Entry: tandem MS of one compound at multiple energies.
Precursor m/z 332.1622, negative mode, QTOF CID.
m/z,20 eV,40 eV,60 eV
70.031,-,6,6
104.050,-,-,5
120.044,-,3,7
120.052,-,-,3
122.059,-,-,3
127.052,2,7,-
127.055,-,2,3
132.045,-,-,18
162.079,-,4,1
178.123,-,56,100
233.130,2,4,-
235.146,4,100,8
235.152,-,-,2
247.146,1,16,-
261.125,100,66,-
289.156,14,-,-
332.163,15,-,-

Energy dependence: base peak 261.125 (C14H17N2O3-) at low CE -> 178.123 (C11H16NO-) at high CE.
Adduct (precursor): [M-H]-. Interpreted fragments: 289.156 C16H21N2O3-; 261.125 C14H17N2O3-; 247.146 C14H19N2O2-; 235.146 C13H19N2O2-; 178.123 C11H16NO-; 132.045 C8H6NO-. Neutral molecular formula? C17H23N3O4. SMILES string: CC(C)(C)OCc1cccc(NC(=O)CN2CCC(=O)NC2=O)c1. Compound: N-{3-[(tert-butoxy)methyl]phenyl}-2-(2,4-dioxo-1,3-diazinan-1-yl)acetamide.
